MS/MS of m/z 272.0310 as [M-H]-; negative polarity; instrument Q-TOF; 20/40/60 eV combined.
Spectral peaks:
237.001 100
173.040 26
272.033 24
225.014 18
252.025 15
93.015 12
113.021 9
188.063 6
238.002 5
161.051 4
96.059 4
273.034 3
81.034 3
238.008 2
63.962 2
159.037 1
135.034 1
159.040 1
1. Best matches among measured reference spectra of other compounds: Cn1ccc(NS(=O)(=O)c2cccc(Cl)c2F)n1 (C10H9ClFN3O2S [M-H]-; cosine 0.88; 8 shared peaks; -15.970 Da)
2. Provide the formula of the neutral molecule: C10H9F2N3O2S
3. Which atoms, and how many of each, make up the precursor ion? C10H8F2N3O2S-
4. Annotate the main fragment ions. 252.025 C10H7FN3O2S-, 237.001 C9H4FN3O2S-, 225.014 C9H6FN2O2S-
5. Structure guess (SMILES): Cn1ccc(NS(=O)(=O)c2ccc(F)cc2F)n1
